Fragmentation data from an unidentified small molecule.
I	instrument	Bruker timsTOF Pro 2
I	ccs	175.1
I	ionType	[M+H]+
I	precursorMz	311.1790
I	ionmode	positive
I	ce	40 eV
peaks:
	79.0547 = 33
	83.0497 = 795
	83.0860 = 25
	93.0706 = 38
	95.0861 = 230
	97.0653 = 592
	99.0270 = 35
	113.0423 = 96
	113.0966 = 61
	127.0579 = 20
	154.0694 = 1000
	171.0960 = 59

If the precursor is [M+H]+, then M = 311.1790 - 1.0073 = 310.1717 Da.
The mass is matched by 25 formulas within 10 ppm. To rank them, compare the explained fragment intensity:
C16H26N2O2S +0.7 ppm, 100%
C9H23FN8OS +5.7 ppm, 100%
C13H27FN2O3S -3.0 ppm, 64%
Parsimony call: C16H26N2O2S (+0.7 ppm, RDBE 5) beats C9H23FN8OS, which covers the fragments equally but needs more heteroatom kinds.
Main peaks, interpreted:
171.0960 C8H15N2S+, loss of C8H12O2
154.0694 C8H12NS+, loss of C8H15NO2
113.0966 C7H13O+, loss of C9H14N2OS
97.0653 C6H9O+, loss of C10H18N2OS
95.0861 C7H11+, loss of C9H16N2O2S
93.0706 C7H9+, loss of C9H18N2O2S
83.0497 C5H7O+, loss of C11H20N2OS
79.0547 C6H7+, loss of C10H20N2O2S
Identified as N-[(4-tert-butyl-1,3-thiazol-2-yl)methyl]-2-(oxan-4-yl)propanamide (C16H26N2O2S); SMILES: CC(C(=O)NCc1nc(C(C)(C)C)cs1)C1CCOCC1
